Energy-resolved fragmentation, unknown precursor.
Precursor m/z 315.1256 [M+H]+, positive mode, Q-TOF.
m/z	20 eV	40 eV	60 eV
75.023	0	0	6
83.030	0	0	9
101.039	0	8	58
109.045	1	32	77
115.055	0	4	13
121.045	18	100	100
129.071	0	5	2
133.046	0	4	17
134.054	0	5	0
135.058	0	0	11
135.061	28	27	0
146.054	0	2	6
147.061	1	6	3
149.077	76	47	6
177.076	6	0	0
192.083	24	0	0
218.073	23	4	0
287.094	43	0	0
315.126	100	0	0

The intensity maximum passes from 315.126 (C16H16FN4O2+) at low energy to 121.045 (C8H6F+) at high energy.
{"fragments": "287.094 C14H12FN4O2+; 149.077 C10H10F+; 135.061 C9H8F+; 133.046 C9H6F+; 121.045 C8H6F+; 109.045 C7H6F+", "formula": "C16H15FN4O2", "smiles": "C1CCC1(c1ccc(F)cc1)c1nc(Cc2noc(C)n2)no1"}
